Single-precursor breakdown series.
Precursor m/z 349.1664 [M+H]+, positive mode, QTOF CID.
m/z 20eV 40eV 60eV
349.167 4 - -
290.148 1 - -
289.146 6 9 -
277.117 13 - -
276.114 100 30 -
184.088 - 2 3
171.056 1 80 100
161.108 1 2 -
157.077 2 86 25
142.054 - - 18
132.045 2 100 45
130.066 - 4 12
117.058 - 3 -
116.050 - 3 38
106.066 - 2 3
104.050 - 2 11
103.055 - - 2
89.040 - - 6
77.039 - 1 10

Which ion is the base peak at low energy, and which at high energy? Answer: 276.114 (C17H14N3O+) and 171.056 (C10H7N2O+), respectively.
1. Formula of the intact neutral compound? C20H20N4O2
2. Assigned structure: c1(C(=O)Nc2ccccc2CN(C)C(C)=O)ccn(-c2ccccc2)n1
